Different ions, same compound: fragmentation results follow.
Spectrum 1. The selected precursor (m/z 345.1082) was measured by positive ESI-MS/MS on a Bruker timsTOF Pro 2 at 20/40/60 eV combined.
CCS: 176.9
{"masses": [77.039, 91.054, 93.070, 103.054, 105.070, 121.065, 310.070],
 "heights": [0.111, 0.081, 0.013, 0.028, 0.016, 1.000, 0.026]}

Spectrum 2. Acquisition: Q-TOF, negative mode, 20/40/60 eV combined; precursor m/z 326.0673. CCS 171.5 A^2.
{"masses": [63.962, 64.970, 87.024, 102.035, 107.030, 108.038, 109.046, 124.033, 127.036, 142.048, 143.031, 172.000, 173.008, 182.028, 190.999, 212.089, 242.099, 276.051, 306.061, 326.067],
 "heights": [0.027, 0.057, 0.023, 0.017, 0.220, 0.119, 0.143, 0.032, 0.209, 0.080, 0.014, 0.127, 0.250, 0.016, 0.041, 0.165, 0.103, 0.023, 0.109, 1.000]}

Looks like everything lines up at 327.0744 from 345.1082 as [M+NH4]+; 327.0746 from 326.0673 as [M-H]- neutral.
- Proposed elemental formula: C15H15F2NO3S
- For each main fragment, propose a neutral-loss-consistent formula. from the [M+NH4]+ precursor, 121.065 C8H9O+, 91.054 C7H7+, 77.039 C6H5+
- Which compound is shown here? 2,5-difluoro-N-{[3-(hydroxymethyl)phenyl]methyl}-4-methylbenzene-1-sulfonamide
- SMILES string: C(NS(=O)(=O)c1cc(F)c(C)cc1F)c1cccc(CO)c1
